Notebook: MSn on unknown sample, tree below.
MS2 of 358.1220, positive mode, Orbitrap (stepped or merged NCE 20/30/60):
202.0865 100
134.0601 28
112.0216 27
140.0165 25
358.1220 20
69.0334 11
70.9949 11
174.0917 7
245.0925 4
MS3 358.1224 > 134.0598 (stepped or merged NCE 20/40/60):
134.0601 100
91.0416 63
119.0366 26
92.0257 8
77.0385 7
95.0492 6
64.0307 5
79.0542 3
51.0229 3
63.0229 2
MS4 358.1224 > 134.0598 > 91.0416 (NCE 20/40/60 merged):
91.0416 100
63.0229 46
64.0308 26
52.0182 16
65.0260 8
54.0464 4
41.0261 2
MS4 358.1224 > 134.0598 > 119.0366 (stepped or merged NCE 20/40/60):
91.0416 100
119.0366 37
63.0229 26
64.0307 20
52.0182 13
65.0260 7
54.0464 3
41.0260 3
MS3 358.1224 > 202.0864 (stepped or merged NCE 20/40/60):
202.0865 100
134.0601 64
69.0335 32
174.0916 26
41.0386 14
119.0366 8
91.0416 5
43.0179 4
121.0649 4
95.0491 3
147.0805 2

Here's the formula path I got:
C18H20N3O3S+ -(C10H12N2O2S)-> C8H8NO+ -(C2H3O)-> C6H5N+
C18H20N3O3S+ -(C10H12N2O2S)-> C8H8NO+ -(CH3)-> C7H5NO+
C18H20N3O3S+ -(C6H8N2OS)-> C12H12NO2+
Question: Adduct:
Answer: [M+H]+
Question: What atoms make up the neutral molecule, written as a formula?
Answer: C18H19N3O3S
Question: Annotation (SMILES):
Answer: COc1ccc(-c2nc(CCNC(=O)c3sc(C)nc3C)co2)cc1
